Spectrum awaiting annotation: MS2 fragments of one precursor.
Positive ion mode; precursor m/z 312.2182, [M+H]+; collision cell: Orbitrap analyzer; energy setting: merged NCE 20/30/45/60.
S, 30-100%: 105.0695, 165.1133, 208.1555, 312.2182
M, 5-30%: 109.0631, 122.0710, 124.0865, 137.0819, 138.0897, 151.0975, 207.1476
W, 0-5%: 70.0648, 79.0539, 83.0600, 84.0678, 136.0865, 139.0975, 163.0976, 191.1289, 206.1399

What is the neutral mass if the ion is [M+H]+? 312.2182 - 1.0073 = 311.2109 Da.
5 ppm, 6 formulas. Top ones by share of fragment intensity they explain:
C18H25N5 -0.2 ppm, 100%
C10H29N7O2S +1.9 ppm, 2%
C15H26FN5O -3.9 ppm, 100%
C17H29NO4 +4.1 ppm, 22%
C15H31F2NOS +4.8 ppm, 1%
Parsimony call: C18H25N5 (-0.2 ppm, RDBE 9) beats C15H26FN5O, which covers the fragments equally but needs more heteroatom kinds.
Fragment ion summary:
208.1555 C10H18N5+, loss of C8H8
165.1133 C8H13N4+, loss of C10H13N
138.0897 C6H10N4+, loss of C12H16N
109.0631 C5H7N3+, loss of C13H19N2
105.0695 C8H9+, loss of C10H17N5
Portions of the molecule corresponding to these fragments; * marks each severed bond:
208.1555 *N1CCN(c2ccc(N(C)C)nn2)CC1
138.0897 *N(*)c1ccc(N(C)C)nn1
105.0695 *C(C)c1ccccc1
This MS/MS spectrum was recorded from CC(c1ccccc1)N1CCN(c2ccc(N(C)C)nn2)CC1, which has the formula C18H25N5.
